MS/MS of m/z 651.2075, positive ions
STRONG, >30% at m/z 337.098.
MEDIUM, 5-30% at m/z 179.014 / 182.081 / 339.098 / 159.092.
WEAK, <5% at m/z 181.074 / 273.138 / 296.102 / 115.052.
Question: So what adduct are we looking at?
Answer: [2M+Na]+
Question: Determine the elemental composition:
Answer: C17H18N2O2S
Question: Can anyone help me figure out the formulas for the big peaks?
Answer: 337.098 C17H18N2NaO2S+, 179.014 C7H8NaO2S+, 159.092 C10H11N2+
Question: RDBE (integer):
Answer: 10
Question: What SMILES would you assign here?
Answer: CCN(c1ccc2[nH]ccc2c1)S(=O)(=O)Cc1ccccc1
Question: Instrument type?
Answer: Bruker timsTOF Pro 2
Question: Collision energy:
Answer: 20/40/60 eV combined
Question: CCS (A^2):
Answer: 236.1
